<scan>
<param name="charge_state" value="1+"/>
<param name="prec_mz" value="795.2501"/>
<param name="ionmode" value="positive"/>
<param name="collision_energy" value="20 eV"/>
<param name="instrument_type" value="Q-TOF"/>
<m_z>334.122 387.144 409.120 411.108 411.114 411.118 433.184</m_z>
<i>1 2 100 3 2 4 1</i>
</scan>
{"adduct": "[2M+Na]+", "formula": "C20H22N2O4S", "precursor_ion": "C40H44N4NaO8S2+"}
